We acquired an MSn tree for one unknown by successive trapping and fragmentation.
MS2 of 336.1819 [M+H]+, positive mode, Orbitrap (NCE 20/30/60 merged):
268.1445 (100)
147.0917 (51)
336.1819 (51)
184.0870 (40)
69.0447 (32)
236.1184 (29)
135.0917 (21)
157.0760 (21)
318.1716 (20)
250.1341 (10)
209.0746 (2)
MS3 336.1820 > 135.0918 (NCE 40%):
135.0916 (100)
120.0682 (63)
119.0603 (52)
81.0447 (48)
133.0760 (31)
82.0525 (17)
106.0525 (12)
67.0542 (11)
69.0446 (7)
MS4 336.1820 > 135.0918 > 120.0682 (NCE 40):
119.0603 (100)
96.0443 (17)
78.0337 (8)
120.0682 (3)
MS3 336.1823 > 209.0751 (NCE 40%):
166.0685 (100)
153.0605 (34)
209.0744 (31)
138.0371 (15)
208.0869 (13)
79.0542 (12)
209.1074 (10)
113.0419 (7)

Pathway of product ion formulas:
C19H22N5O+ -(C11H11N3O)-> C8H11N2+ -(CH3)-> C7H8N2+
Which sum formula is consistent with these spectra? C19H21N5O
Structure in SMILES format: c1cnc(C(O)C2CCN(c3cnc(-c4ccccc4)cn3)CC2)[nH]1
